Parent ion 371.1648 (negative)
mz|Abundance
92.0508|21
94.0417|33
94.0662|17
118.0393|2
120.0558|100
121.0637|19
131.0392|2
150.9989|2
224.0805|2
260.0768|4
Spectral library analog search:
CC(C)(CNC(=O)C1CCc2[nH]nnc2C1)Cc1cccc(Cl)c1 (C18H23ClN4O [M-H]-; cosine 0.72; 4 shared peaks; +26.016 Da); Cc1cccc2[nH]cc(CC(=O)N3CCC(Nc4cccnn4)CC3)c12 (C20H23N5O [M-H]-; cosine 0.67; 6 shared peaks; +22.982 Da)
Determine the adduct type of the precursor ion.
[M-H]-
Predicted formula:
C20H25ClN4O
Precursor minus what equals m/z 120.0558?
C14H18ClNO
Which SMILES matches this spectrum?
O=C(NC(c1cccc(Cl)c1)C1CCCCC1)C1CCc2[nH]nnc2C1
MS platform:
Bruker timsTOF Pro 2
Energy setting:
60 eV
Collision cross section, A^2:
192.2
